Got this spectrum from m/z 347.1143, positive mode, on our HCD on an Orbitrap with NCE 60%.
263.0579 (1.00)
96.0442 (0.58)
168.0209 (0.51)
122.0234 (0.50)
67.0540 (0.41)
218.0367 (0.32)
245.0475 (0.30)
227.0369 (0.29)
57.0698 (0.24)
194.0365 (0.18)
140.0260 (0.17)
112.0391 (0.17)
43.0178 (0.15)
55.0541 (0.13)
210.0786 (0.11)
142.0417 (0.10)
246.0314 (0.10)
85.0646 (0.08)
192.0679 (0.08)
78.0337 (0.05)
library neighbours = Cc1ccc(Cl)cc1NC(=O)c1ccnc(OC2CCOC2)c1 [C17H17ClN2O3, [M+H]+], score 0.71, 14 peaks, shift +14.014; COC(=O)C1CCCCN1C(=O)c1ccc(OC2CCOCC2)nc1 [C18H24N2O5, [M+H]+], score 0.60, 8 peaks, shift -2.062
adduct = [M+H]+
candidate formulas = C12H14N10OS (-0.7 ppm), C15H19FO8 (+1.8 ppm), C11H18N6O5S (+3.1 ppm), C18H19ClN2O3 (-4.0 ppm); 44 CHNOPSFCl formulas within 5 ppm
formula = C18H19ClN2O3
fragments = 263.0579 C13H12ClN2O2+, 168.0209 C8H7ClNO+, 122.0234 C6H4NO2+, 96.0442 C5H6NO+, 67.0540 C5H7+
smiles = Cc1ccc(Cl)cc1NC(=O)c1ccc(OC2CCOCC2)nc1
